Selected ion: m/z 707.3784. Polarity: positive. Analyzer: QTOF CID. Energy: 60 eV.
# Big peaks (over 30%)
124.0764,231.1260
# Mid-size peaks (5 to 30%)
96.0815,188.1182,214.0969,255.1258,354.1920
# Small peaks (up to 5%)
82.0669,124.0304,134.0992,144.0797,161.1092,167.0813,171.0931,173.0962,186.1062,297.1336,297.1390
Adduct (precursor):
[2M+H]+
Neutral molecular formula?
C19H23N5O2
Rings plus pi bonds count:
11
Which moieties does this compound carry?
lactam; urea; benzene ring; pyrazole
Any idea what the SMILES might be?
Cc1ccc(-n2cc(NC(=O)NC3CC(=O)N(C4CC4)C3)cn2)c(C)c1
Best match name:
1-(1-cyclopropyl-5-oxopyrrolidin-3-yl)-3-[1-(2,4-dimethylphenyl)-1H-pyrazol-4-yl]urea
